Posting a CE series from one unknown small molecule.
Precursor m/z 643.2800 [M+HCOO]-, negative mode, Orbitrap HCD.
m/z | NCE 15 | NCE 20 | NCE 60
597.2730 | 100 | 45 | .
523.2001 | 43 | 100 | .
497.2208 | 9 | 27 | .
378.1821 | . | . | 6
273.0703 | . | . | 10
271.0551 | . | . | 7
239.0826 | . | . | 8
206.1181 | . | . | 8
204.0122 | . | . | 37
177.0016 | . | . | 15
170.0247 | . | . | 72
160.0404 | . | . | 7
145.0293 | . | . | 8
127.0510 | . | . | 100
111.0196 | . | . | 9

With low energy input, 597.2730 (C31H41N4O6S-) is the prominent product ion; with high energy input, 127.0510 (C5H7N2O2-) is.
formula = C31H42N4O6S
smiles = CC(C(=O)NC(C(=O)N1CCCC1c1nc(C(=O)c2cccc(O)c2)cs1)C1CCCCC1)N(C)C(=O)OC(C)(C)C
name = cIAP1 ligand 1
